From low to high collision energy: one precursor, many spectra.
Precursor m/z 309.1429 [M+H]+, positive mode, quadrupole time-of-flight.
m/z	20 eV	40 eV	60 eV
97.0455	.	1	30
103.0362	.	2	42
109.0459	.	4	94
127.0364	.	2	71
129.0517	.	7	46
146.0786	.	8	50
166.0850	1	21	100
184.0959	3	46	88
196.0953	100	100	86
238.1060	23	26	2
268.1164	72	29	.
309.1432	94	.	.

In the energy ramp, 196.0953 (C8H13F3NO+) starts as the base peak and 166.0850 (C9H12NO2+) ends as it.
Formula: C13H19F3N2O3
Name: 1-{3-[4-hydroxy-4-(trifluoromethyl)azepane-1-carbonyl]azetidin-1-yl}ethan-1-one
Smiles: CC(=O)N1CC(C(=O)N2CCCC(O)(C(F)(F)F)CC2)C1
